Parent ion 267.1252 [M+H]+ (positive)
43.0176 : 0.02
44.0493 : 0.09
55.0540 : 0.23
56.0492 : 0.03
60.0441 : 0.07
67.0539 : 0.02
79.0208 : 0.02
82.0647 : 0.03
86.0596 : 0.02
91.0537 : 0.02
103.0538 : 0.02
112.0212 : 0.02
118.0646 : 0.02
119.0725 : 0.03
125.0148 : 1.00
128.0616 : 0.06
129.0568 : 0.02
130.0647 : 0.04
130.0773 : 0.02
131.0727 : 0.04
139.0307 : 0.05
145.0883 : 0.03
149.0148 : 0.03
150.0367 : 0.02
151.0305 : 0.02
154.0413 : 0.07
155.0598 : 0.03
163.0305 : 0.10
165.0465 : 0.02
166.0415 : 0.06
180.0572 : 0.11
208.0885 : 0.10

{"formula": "C14H19ClN2O", "precursor_ion": "C14H20ClN2O+", "fragments": "208.0885 C12H15ClN+, 180.0572 C10H11ClN+, 163.0305 C10H8Cl+, 125.0148 C7H6Cl+, 55.0540 C4H7+", "diagnostic_ions": "125.0148 = chlorobenzyl", "groups": "amide; secondary amine; benzene ring; piperidine; aryl chloride", "smiles": "c1cc(Cl)ccc1CC1CC(NC(C)=O)CCN1", "instrument": "Orbitrap ID-X", "collision_energy": "60% (normalized)"}
